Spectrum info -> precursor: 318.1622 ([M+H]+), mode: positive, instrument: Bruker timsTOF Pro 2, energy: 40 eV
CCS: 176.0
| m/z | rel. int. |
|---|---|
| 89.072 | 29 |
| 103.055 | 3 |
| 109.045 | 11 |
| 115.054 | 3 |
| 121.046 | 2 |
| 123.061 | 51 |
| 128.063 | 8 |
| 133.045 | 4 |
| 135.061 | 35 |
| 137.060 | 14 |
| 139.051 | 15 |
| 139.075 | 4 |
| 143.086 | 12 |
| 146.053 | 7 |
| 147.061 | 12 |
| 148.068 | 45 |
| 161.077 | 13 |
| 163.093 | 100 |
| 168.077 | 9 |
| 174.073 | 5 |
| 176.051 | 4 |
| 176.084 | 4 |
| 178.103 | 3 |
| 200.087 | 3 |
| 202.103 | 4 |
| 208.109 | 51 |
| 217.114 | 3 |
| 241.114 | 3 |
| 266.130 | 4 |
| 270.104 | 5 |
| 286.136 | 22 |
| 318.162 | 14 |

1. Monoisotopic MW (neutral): 317.1540
2. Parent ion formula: C17H21FN3O2+
3. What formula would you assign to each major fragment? 208.109 C10H14N3O2+; 163.093 C11H12F+; 148.068 C10H9F+; 135.061 C9H8F+; 123.061 C8H8F+
4. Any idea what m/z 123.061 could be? C8H8F+
5. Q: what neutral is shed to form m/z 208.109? C7H7F
6. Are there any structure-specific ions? 109.045 = fluorobenzyl
7. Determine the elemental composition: C17H20FN3O2
8. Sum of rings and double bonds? 9
9. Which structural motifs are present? phenol; methoxy; aniline nitrogen; benzene ring; pyrrolidine; pyrimidine; aryl fluoride
10. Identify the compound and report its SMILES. c1(O)cc(N2CCCC2c2ccc(F)cc2C)nc(COC)n1
